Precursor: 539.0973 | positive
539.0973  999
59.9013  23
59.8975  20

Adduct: [M+H]+
Formula: C30H18O10
Instrument: Orbitrap ID-X
Collision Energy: NCE 20
